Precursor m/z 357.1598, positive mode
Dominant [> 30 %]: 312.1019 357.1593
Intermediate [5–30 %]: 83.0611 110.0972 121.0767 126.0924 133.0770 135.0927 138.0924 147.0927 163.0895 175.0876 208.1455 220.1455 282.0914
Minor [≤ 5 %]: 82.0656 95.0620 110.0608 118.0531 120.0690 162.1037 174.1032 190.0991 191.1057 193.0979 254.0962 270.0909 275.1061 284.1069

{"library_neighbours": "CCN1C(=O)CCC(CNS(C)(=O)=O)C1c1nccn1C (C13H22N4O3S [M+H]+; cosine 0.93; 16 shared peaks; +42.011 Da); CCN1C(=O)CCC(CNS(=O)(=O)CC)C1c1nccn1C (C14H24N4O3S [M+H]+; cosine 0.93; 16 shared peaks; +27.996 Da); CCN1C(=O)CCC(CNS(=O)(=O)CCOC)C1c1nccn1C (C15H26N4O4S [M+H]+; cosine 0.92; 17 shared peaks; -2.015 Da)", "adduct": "[M+H]+", "formula": "C15H24N4O4S", "precursor_ion": "C15H25N4O4S+", "neutral_losses": "C2H7N (dimethylamine or ethylamine) to 312.1019", "groups": "lactam; sulfonamide; imidazole", "smiles": "CCN1C(=O)CCC(CNS(=O)(=O)C2COC2)C1c1nccn1C", "instrument": "Bruker timsTOF Pro 2", "collision_energy": "stepped 20/40/60 eV", "ccs": "179.8"}
